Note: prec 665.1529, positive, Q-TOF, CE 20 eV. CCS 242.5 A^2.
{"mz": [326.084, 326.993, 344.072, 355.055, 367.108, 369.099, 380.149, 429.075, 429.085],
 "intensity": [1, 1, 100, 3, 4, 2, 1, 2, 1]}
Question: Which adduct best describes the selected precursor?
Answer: [2M+Na]+
Question: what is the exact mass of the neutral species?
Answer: 321.0813
Question: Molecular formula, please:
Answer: C16H13F2NO4
